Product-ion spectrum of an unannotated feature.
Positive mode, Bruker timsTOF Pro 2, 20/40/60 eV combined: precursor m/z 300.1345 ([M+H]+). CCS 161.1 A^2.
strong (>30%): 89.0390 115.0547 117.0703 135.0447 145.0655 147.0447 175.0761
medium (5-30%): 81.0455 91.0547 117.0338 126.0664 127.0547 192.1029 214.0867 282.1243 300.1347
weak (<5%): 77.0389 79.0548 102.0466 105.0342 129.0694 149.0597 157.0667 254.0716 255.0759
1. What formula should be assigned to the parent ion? C16H18N3O3+
2. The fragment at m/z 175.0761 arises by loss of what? C5H7N3O
3. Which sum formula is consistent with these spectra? C16H17N3O3
4. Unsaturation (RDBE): 10
5. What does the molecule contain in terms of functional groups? amide; benzene ring; pyrazole
6. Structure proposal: O=C(Cn1cccn1)NCC1(c2ccc3c(c2)OCO3)CC1
